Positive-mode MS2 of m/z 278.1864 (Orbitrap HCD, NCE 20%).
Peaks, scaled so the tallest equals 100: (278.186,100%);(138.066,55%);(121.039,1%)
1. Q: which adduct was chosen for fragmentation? [M+H]+
2. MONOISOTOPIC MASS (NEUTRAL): 277.1790
3. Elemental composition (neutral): C15H23N3O2
4. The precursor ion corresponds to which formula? C15H24N3O2+
5. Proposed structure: Cc1nnccc1C(=O)NC1(CO)CCCCCCC1
